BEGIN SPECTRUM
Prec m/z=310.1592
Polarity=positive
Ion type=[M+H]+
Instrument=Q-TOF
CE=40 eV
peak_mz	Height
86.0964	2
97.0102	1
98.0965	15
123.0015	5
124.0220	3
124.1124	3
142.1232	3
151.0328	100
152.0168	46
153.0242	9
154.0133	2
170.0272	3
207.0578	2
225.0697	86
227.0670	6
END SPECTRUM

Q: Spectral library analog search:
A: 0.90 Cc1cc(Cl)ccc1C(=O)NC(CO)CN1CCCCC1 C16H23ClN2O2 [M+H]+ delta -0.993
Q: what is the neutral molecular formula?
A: C15H23N3O2S
Q: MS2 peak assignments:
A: 225.0697 C10H13N2O2S+; 153.0242 C7H7NOS+; 152.0168 C7H6NOS+; 151.0328 C7H7N2S+; 98.0965 C6H12N+
Q: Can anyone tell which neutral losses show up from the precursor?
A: C5H11N (piperidine) to 225.0697
Q: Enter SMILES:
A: C1(c2nc(C(=O)NC(CO)CN3CCCCC3)cs2)CC1
